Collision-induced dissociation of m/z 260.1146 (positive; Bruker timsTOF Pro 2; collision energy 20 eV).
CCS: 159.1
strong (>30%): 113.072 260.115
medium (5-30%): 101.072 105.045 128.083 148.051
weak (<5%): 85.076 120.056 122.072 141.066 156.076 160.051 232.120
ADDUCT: [M+H]+
FORMULA: C12H13N5O2
SMILES: c1(CN2CCCNC2=O)nc(-c2ccccn2)no1
